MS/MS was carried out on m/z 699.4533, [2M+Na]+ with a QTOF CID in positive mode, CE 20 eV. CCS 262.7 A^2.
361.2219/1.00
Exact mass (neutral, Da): 338.2318. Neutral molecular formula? C17H30N4O3.
